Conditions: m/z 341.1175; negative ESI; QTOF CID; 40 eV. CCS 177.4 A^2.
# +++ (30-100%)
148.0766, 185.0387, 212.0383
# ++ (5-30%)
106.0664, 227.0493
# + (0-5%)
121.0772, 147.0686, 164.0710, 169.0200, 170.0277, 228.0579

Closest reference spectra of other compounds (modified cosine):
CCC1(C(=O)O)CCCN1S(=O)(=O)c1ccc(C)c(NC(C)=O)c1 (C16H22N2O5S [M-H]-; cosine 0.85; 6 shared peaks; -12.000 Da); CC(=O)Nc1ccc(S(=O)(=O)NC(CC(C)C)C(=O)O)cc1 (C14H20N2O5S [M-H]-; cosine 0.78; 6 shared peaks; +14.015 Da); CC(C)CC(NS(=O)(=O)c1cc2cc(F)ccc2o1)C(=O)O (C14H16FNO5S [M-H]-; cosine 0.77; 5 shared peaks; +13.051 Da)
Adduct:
[M-H]-
Provide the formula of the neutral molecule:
C15H22N2O5S
Fragment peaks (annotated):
212.0383 C9H10NO3S-, 185.0387 C7H9N2O2S-, 148.0766 C9H10NO-
Any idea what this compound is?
2-(3-acetamido-4-methylbenzenesulfonamido)-4-methylpentanoic acid
Annotation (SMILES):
CC(=O)Nc1cc(S(=O)(=O)NC(CC(C)C)C(=O)O)ccc1C
